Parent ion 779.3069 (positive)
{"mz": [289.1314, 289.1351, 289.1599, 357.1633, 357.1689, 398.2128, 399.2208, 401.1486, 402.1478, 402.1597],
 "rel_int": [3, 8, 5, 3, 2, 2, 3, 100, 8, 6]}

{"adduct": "[2M+Na]+", "formula": "C22H22N2O4", "fragments": "289.1314 C17H18N2NaO+", "groups": "carboxylic acid, amide, benzene ring", "smiles": "O=C(Cc1ccc(NC(=O)C2(C(=O)O)CC2)cc1)N1CCCc2ccccc21", "instrument": "Bruker timsTOF Pro 2", "collision_energy": "40 eV", "ccs": "275.6"}
